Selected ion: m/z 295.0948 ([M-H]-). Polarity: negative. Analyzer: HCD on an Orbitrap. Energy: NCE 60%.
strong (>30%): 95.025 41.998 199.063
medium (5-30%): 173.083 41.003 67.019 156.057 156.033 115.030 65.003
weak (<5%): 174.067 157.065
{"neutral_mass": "296.1022", "precursor_ion": "C14H11N6O2-", "fragments": "199.063 C10H7N4O-, 173.083 C9H9N4-, 156.057 C9H6N3-, 95.025 C4H3N2O-, 41.998 CNO-", "diagnostic_ions": "41.998 = cyanate", "formula": "C14H12N6O2", "rdbe": "12", "groups": "amide; benzene ring", "smiles": "Cc1nc(-c2cccc(NC(=O)c3ccc(=O)[nH]n3)c2)n[nH]1"}
